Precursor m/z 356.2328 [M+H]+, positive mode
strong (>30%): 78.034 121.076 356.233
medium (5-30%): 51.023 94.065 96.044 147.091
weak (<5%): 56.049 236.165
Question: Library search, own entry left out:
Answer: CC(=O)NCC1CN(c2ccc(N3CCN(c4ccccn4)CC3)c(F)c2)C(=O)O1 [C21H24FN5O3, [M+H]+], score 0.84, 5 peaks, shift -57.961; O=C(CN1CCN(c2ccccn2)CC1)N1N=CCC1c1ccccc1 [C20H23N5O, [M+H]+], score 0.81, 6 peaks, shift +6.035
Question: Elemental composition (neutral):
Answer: C21H29N3O2
Question: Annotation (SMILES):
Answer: CCCc1ccc(OCC(O)CN2CCN(c3ccccn3)CC2)cc1
Question: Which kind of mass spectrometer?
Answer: Orbitrap ID-X, MSn scans merged into one pseudo-MS2
Question: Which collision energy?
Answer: NCE 20/30/40/45/60 merged
